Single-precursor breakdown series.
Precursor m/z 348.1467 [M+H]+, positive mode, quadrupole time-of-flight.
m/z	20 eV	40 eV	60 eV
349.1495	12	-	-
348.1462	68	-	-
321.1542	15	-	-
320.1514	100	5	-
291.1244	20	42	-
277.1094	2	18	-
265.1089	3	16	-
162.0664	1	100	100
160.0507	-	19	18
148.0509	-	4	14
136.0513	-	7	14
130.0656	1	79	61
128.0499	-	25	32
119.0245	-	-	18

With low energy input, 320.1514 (C18H18N5O+) is the prominent product ion; with high energy input, 162.0664 (C8H8N3O+) is.
FRAGMENTS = 320.1514 C18H18N5O+, 291.1244 C17H15N4O+, 277.1094 C16H13N4O+, 265.1089 C15H13N4O+, 162.0664 C8H8N3O+, 160.0507 C8H6N3O+, 148.0509 C7H6N3O+, 136.0513 C6H6N3O+
FORMULA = C19H17N5O2
SMILES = c12ccccc1ccc(C(=O)Nc1ccc(N3CCNC(=O)C3)nc1)n2
